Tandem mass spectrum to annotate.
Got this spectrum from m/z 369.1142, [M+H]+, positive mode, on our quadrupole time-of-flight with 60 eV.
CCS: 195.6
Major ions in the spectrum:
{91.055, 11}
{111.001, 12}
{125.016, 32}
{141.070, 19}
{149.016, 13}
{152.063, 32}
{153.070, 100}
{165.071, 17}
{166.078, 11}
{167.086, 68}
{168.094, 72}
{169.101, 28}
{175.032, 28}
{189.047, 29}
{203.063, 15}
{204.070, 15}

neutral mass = 368.1058
precursor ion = C18H23Cl2N2O2+
fragments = 168.094 C13H12+; 167.086 C13H11+; 153.070 C12H9+
diagnostic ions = 125.016 = chlorobenzyl
formula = C18H22Cl2N2O2
rdbe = 8
groups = amide, benzene ring, aryl chloride
smiles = CC(CC(N)=O)NC(=O)C1C(C=C(Cl)c2ccc(Cl)cc2)C1(C)C
